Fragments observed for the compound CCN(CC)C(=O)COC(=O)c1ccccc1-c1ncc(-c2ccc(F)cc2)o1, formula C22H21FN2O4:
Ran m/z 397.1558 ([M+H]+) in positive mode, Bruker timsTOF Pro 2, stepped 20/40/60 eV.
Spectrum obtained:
266.0619 (100, C16H9FNO2+), 104.0261 (24, C7H4O+), 105.0338 (16, C7H5O+), 397.1568 (9, C22H22FN2O4+), 239.0517 (4), 77.0386 (4, C6H5+), 183.0610 (3), 76.0307 (3, C6H4+), 211.0557 (3), 123.0246 (2)
